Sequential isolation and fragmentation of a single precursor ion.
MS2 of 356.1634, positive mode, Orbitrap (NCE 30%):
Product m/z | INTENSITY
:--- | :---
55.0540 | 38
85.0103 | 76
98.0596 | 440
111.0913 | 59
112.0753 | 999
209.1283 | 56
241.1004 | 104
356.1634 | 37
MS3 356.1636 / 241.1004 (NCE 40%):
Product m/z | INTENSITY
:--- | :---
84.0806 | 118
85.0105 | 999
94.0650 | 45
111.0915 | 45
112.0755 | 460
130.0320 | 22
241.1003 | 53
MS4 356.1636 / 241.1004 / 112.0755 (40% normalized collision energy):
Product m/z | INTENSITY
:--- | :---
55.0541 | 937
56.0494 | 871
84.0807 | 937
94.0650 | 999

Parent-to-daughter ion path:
C16H26N3O4S+, minus C5H9NO2 gives C11H17N2O2S+, minus C5H7NOS gives C6H10NO+
Precursor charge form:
[M+H]+
Predicted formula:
C16H25N3O4S
What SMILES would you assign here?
O=C(NC1CSC(C(=O)O)C1)C1CCN(C(=O)N2CCCC2)CC1
What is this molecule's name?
rac-(2R,4R)-4-[1-(pyrrolidine-1-carbonyl)piperidine-4-amido]thiolane-2-carboxylic acid
